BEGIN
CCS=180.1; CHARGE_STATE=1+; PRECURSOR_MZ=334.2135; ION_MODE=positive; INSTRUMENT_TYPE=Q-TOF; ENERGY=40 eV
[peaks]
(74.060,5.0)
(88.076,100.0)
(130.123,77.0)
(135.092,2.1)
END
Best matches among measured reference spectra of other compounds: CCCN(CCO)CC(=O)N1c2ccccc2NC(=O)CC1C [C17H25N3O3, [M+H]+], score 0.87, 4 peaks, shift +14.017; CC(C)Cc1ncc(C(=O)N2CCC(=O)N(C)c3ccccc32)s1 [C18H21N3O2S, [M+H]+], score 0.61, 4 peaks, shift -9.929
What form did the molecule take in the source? [M+H]+
Which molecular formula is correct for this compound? C18H27N3O3
Can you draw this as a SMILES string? c1cccc2c1N(C(=O)CN(CCO)CCCC)C(C)CC(=O)N2
Name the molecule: 5-{2-[butyl(2-hydroxyethyl)amino]acetyl}-4-methyl-2,3,4,5-tetrahydro-1H-1,5-benzodiazepin-2-one
